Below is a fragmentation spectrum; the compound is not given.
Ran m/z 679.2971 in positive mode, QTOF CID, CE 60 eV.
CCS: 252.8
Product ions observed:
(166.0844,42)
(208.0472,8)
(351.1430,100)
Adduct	[2M+Na]+
Neutral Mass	328.1535
Formula	C17H20N4O3
Groups	ester, methoxy, urea, benzene ring, piperidine, pyrazole
Smiles	COC(=O)C1CCCN(C(=O)Nc2ccn(-c3ccccc3)n2)C1
